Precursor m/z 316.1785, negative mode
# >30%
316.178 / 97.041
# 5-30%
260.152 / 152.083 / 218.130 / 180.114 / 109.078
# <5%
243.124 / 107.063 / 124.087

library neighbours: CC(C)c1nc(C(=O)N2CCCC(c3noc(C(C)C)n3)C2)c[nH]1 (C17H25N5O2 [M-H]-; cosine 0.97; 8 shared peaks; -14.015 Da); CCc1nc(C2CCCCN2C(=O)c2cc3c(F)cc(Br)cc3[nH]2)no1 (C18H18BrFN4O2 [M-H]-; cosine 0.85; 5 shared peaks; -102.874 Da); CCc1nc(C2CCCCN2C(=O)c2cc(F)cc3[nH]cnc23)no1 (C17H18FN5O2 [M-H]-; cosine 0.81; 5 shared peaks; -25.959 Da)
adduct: [M-H]-
candidate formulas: C11H26F3N5S (-1.0 ppm), C16H23N5O2 (+1.9 ppm), C11H24ClN9 (+4.6 ppm), C10H25F2N5O4 (-5.3 ppm); 15 CHNOPSFCl formulas within 10 ppm
formula: C16H23N5O2
fragments: 260.152 C13H18N5O-; 218.130 C12H16N3O-; 180.114 C9H14N3O-; 152.083 C7H10N3O-; 109.078 C6H9N2-; 97.041 C4H5N2O-
smiles: c1(C(=O)N2CCCC(c3noc(CC)n3)C2)c[nH]c(C(C)C)n1
name: 3-(5-ethyl-1,2,4-oxadiazol-3-yl)-1-[2-(propan-2-yl)-1H-imidazole-4-carbonyl]piperidine
instrument: Bruker timsTOF Pro 2
collision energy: 20/40/60 eV combined
ccs: 182.2
